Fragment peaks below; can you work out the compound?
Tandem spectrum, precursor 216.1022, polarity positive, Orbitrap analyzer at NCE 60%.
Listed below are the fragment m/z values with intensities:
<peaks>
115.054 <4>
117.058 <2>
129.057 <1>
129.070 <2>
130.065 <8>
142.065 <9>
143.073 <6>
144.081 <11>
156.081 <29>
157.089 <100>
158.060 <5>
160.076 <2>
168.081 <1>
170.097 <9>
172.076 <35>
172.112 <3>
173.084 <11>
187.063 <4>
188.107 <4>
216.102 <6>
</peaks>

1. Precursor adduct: [M+H]+
2. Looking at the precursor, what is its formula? C13H14NO2+
3. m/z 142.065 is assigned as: C10H8N+
4. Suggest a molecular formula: C13H13NO2
5. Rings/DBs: 8
6. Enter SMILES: CCc1c(C)nc2ccccc2c1C(=O)O
